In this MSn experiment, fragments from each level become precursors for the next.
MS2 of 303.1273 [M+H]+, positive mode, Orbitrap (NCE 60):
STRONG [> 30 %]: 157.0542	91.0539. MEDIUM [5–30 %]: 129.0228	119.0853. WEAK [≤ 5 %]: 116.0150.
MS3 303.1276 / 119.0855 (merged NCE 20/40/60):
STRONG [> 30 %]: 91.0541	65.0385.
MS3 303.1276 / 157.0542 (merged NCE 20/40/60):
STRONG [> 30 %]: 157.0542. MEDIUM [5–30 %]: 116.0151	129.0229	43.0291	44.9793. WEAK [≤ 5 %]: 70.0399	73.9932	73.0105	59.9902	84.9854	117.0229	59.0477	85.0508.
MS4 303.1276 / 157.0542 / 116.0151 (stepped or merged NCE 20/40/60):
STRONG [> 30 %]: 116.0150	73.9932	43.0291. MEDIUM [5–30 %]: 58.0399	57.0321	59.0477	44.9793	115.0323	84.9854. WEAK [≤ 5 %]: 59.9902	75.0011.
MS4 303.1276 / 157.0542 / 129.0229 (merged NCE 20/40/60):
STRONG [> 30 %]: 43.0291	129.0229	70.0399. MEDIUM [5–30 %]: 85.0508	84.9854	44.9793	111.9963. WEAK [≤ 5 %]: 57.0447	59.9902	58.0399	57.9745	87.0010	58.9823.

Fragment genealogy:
C15H19N4OS+, minus C6H8N4OS gives C9H11+
C15H19N4OS+, minus C10H10O gives C5H9N4S+, minus C3H5 gives C2H4N4S+
C15H19N4OS+, minus C10H10O gives C5H9N4S+, minus C2H4 gives C3H5N4S+
Question: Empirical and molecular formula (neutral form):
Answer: C15H18N4OS
Question: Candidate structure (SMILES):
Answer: CCC(C(=O)Nc1nnc2n1CCCS2)c1ccccc1
Question: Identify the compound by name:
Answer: 2-phenyl-N-{5H,6H,7H-[1,2,4]triazolo[3,4-b][1,3]thiazin-3-yl}butanamide
